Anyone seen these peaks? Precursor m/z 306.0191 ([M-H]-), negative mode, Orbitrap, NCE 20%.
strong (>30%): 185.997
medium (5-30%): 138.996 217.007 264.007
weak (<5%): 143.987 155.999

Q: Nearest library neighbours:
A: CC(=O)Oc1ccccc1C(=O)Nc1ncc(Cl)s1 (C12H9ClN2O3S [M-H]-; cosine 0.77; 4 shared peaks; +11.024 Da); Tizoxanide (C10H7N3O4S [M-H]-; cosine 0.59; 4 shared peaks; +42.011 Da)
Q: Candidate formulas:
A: C12H9N3O5S (+0.3 ppm), C8H12ClF2NO7 (-2.1 ppm), C10H11FNO7P (+2.1 ppm), C9H13ClF3NO3S (+2.3 ppm), C9H10FN3O6S (-3.4 ppm); 35 CHNOPSFCl formulas within 5 ppm
Q: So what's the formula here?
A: C12H9N3O5S
Q: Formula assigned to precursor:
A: C12H8N3O5S-
Q: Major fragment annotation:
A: 264.007 C10H6N3O4S-, 217.007 C10H5N2O2S-
Q: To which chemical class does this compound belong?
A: Benzoic acids and derivatives
Q: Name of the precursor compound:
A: Nitazoxanide
Q: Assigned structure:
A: CC(=O)Oc1ccccc1C(=O)Nc1ncc([N+](=O)[O-])s1
